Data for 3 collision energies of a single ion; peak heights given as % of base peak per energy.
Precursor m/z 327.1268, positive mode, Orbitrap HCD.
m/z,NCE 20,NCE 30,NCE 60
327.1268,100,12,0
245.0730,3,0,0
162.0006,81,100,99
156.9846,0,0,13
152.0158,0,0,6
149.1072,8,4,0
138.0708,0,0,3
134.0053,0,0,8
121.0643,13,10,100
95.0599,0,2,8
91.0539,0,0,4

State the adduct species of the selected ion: [M+H]+. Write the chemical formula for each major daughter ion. 162.0006 C8H4NOS+, 156.9846 C8HN2S+. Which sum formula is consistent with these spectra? C17H18N4OS. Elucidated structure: Cn1cc(C2CCCN(C(=O)c3ccc4ncsc4c3)C2)cn1.
